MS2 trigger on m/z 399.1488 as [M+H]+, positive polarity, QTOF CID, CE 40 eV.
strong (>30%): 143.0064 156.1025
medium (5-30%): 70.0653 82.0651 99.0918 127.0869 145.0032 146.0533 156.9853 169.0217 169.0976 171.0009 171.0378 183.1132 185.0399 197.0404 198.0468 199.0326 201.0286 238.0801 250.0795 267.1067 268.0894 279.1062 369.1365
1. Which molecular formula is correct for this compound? C19H24ClFN2O4
2. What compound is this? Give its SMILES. COC(=O)CCN1CCCC(NC2CCOC2c2ccc(Cl)c(F)c2)C1=O
